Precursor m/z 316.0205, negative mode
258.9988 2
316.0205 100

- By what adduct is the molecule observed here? [M-H]-
- What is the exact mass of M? 317.0277
- Determine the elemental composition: C16H12ClNO2S
- Annotation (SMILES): Cn1c(=O)c(Sc2ccc(Cl)cc2)c(O)c2ccccc21
- Instrument: Orbitrap ID-X
- Collision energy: NCE 20
